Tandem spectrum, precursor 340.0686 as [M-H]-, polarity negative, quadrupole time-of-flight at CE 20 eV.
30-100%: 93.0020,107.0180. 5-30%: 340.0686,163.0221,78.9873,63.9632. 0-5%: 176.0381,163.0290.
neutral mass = 341.0756
fragments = 163.0221 C9H7OS-, 107.0180 C3H7O2S-, 93.0020 C2H5O2S-
formula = C15H19NO4S2
rdbe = 7
groups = amide, sulfone, furan, thiophene
smiles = c1(-c2ccc(C(=O)NC(C)CS(=O)(=O)CC)s2)ccc(C)o1
